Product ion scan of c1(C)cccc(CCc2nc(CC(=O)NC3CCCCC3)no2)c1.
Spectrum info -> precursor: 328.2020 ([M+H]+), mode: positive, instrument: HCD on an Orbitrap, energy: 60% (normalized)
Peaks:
Product m/z	relative abundance %
119.085	100
105.070	69
55.054	38
55.029	15
117.070	11
100.050	8
83.085	8
131.085	7
91.054	7
201.102	5
147.080	3
73.039	3
